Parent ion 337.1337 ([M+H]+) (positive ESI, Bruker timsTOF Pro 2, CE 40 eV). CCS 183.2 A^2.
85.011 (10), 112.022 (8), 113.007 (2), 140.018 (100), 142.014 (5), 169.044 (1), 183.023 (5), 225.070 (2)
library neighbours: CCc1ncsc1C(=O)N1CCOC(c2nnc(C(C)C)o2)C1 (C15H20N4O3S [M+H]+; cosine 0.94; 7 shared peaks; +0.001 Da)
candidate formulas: C15H20N4O3S (+2.4 ppm), C11H19F2N6O2P (-3.3 ppm), C18H16F4N2 (+4.3 ppm), C10H21ClN8OS (+5.0 ppm); 65 CHNOPSFCl formulas within 10 ppm
formula: C15H20N4O3S
smiles: CCc1ncsc1C(=O)N1CCOCC1c1nnc(C(C)C)o1
